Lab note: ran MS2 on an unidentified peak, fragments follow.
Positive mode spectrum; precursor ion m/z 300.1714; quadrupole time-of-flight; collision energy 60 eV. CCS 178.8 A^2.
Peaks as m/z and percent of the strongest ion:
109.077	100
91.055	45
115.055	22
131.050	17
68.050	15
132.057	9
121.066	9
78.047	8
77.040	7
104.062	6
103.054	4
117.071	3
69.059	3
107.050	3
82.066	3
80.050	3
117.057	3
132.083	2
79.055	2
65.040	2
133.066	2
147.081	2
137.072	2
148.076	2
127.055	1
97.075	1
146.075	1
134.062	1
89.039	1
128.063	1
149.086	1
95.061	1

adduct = [M+H]+
formula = C17H21N3O2
smiles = COc1cccc(C2CC2NC(=O)Cc2c(C)n[nH]c2C)c1
